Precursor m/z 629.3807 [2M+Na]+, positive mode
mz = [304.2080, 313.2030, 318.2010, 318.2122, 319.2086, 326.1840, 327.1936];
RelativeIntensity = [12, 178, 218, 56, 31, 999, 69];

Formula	C17H25N3O2
Instrument	Bruker timsTOF Pro 2
Collision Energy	20 eV
Ccs	252.7
